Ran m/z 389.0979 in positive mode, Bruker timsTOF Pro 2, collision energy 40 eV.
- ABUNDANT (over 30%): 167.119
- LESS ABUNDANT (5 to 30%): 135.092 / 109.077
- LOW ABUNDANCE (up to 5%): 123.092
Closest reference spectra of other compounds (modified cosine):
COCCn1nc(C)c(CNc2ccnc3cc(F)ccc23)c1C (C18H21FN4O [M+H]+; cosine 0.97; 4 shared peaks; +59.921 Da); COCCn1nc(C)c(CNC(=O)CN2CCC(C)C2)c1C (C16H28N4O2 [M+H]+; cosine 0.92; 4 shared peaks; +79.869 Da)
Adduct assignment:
[M+H]+
Molecular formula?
C18H21BrN4O
Ion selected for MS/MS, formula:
C18H22BrN4O+
Which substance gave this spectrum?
7-bromo-N-{[1-(2-methoxyethyl)-3,5-dimethyl-1H-pyrazol-4-yl]methyl}quinolin-4-amine
SMILES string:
c1(C)c(CNc2ccnc3cc(Br)ccc23)c(C)nn1CCOC
